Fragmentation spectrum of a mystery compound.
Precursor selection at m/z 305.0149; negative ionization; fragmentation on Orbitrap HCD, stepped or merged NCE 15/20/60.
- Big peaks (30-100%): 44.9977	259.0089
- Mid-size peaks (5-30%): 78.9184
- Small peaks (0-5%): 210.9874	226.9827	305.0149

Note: [M+HCOO]- assumed; M = 305.0149 - 44.9982 = 260.0167 Da.
Elemental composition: C9H13BrN2O2, +2.5 ppm, RDBE 4.
Fragments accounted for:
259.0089 C9H12BrN2O2-, loss of formic acid from the adduct (CH2O2)
210.9874 C8H8BrN2-, loss of C2H6O4
78.9184 Br-, loss of C10H14N2O4; bromide
Answer: 2-[(5-bromo-6-methylpyridin-2-yl)amino]propane-1,3-diol; C9H13BrN2O2; Cc1nc(NC(CO)CO)ccc1Br
